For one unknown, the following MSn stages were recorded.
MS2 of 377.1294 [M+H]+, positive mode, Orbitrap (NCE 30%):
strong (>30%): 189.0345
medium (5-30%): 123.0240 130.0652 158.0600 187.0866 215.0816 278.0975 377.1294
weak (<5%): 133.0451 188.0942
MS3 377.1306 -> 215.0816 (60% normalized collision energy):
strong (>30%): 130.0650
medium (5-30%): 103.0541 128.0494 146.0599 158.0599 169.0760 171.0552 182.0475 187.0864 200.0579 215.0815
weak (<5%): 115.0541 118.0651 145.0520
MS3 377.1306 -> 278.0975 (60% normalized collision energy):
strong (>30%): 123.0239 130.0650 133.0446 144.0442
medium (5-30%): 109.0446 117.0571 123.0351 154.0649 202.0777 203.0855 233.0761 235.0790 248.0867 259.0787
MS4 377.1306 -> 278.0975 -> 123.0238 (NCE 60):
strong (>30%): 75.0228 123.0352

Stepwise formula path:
C22H18FN2O3+ -(C10H7FO)-> C12H11N2O2+
formula: C22H17FN2O3
smiles: CN(Cc1cc(=O)[nH]c2ccccc12)C(=O)c1ccc(-c2ccc(F)cc2)o1
